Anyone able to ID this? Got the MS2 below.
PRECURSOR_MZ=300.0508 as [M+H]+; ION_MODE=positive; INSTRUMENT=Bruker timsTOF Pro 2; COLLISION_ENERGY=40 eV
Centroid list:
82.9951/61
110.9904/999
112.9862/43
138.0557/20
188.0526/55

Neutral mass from [M+H]+: 300.0508 - 1.0073 = 299.0435 Da.
Got 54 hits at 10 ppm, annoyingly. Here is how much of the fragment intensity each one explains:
C13H11F2NO3S +2.5 ppm, 100%
C9H10FN7S2 +4.0 ppm, 100%
C9H11F2NO8 -5.8 ppm, 100%
C10H9F4NO5 +6.1 ppm, 100%
Fragment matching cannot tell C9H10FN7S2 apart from C13H11F2NO3S; the correct formula is C13H11F2NO3S (+2.5 ppm, RDBE 8).
Top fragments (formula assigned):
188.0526 C11H10NS+, loss of C2H2F2O3
110.9904 C5H3OS+, loss of C8H9F2NO2
82.9951 C4H3S+, loss of C9H9F2NO3
Identified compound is N-[3-(difluoromethoxy)-4-methoxyphenyl]thiophene-3-carboxamide; C13H11F2NO3S; COc1ccc(NC(=O)c2ccsc2)cc1OC(F)F
